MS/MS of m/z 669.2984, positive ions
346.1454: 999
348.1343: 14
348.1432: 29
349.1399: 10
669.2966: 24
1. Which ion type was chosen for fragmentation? [2M+Na]+
2. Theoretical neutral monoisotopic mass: 323.1555
3. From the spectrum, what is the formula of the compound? C17H25NO3S
4. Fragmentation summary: 346.1454 C17H25NNaO3S+
5. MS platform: Bruker timsTOF Pro 2
6. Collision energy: 20/40/60 eV combined
7. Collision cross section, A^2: 274.1
